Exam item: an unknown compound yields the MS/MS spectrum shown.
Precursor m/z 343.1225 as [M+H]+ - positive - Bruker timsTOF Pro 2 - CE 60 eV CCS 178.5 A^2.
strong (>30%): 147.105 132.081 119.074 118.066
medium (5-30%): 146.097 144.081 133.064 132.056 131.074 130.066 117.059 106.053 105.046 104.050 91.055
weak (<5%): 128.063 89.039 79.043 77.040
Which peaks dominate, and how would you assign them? 147.105 C10H13N+; 132.081 C9H10N+; 119.074 C8H9N+
Can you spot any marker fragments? 91.055 = benzyl/tropylium
What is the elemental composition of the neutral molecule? C17H18N4O2S
Connectivity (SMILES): c1cc(NS(=O)(=O)c2ccc3c(c2)N(C)CCC3)cc2cn[nH]c12
